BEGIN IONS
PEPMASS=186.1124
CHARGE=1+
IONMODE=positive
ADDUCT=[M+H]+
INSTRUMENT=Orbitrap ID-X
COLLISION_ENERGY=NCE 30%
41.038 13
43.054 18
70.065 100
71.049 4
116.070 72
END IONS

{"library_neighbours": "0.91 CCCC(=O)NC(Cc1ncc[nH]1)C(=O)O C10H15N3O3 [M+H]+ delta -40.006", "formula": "C9H15NO3", "fragments": "116.070 C5H10NO2+, 71.049 C4H7O+, 70.065 C4H8N+, 43.054 C3H7+, 41.038 C3H5+", "diagnostic_ions": "70.065 = pyrrolinium (proline/pyrrolidine immonium)", "groups": "carboxylic acid, amide, pyrrolidine", "smiles": "CC(C)C(=O)N1CCCC1C(=O)O", "name": "1-(2-methylpropanoyl)pyrrolidine-2-carboxylic acid"}
